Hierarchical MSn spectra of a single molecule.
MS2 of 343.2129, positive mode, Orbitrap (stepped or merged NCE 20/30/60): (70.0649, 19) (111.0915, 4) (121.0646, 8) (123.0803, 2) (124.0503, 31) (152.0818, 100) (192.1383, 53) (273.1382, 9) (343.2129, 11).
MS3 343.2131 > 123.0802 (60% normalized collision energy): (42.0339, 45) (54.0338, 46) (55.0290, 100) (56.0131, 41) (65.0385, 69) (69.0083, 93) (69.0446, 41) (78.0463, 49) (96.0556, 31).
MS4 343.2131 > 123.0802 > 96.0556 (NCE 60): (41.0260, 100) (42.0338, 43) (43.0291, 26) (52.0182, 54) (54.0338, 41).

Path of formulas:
C19H27N4O2+ -(C11H16N4O)-> C8H11O+
{"adduct": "[M+H]+", "formula": "C19H26N4O2", "smiles": "CCc1cc(NC(=O)N2CCCC2Cc2cccc(OC)c2)n(C)n1"}
